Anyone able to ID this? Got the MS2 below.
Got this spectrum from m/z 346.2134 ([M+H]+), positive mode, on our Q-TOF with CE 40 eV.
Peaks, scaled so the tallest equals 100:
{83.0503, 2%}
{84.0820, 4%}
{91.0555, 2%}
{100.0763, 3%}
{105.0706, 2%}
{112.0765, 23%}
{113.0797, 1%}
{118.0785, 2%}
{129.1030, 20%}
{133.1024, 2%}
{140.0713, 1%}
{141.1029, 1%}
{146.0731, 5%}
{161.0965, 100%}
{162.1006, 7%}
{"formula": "C19H27N3O3", "smiles": "CC1CN(C(=O)CNC(=O)c2ccc(C(C)(C)C)cc2)CC1C(N)=O"}
